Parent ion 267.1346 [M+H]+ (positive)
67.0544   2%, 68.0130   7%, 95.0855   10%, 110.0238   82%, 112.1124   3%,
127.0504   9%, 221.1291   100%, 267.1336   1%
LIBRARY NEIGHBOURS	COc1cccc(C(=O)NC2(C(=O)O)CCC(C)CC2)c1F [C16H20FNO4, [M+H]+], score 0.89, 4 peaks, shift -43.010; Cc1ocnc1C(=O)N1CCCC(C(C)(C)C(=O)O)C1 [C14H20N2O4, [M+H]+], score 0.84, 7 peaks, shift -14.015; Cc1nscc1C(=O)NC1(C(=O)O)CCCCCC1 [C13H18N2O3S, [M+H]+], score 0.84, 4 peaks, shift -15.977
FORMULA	C13H18N2O4
FRAGMENTS	221.1291 C12H17N2O2+, 127.0504 C5H7N2O2+, 110.0238 C5H4NO2+, 95.0855 C7H11+, 68.0130 C3H2NO+
GROUPS	carboxylic acid, amide
SMILES	Cc1ocnc1C(=O)NC1(C(=O)O)CCC(C)CC1
INSTRUMENT	Bruker timsTOF Pro 2
COLLISION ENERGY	20/40/60 eV combined
CCS	156.3
